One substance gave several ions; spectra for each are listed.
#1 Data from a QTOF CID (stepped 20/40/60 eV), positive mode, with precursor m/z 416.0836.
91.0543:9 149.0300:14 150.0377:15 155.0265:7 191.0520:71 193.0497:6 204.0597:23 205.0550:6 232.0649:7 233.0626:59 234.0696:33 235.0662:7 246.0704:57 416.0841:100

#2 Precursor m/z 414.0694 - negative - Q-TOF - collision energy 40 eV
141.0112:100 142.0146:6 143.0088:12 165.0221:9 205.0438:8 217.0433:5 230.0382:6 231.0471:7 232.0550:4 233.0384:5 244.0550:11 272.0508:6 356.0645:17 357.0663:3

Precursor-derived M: 415.0763 from 416.0836 as [M+H]+, 415.0767 from 414.0694 as [M-H]-.
- Molecular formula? C20H18ClN3O3S
- Identify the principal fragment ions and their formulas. from the [M-H]- precursor, 356.0645 C18H15ClN3OS-; 272.0508 C13H10N3O2S-; 244.0550 C12H10N3OS-; 205.0438 C10H9N2OS-; 141.0112 C7H6ClO-
- Annotated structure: CC(=O)Nc1ccc(-c2csc(NC(=O)COc3cc(C)ccc3Cl)n2)cc1
